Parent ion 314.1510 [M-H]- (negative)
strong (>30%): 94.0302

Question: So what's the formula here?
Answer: C17H21N3O3
Question: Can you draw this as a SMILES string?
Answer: COC1CC(COc2cccnc2)N(C(=O)c2cc[nH]c2C)C1
Question: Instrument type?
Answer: Bruker timsTOF Pro 2
Question: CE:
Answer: 40 eV
Question: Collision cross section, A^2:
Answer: 176.8
